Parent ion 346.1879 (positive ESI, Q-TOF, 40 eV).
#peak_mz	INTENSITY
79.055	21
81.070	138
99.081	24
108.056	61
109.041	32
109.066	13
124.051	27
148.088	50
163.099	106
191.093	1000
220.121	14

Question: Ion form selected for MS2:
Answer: [M+H]+
Question: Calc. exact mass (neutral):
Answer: 345.1801
Question: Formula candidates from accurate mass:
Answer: C17H23N5O3 (+1.5 ppm), C10H28N5O6P (+8.4 ppm), C17H28FNO3S (+9.4 ppm); 37 CHNOPSFCl formulas within 10 ppm
Question: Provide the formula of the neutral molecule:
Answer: C17H23N5O3
Question: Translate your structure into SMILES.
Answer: Cn1cnc(-c2nnc(C3(C)CN(C(=O)C4CCC(C)(C)O4)C3)o2)c1
